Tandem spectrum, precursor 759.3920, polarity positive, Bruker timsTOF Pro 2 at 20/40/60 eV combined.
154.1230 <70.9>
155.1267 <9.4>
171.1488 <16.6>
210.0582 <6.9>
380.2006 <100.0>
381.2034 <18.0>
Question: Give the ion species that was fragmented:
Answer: [2M+H]+
Question: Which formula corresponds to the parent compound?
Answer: C19H29N3O3S
Question: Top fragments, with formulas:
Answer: 210.0582 C10H12NO2S+; 171.1488 C9H19N2O+; 154.1230 C9H16NO+
Question: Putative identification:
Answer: N,N-dimethyl-3-[(7-sulfamoyl-1,2,3,4-tetrahydronaphthalen-1-yl)amino]cyclohexane-1-carboxamide
Question: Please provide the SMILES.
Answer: CN(C)C(=O)C1CCCC(NC2CCCc3ccc(S(N)(=O)=O)cc32)C1
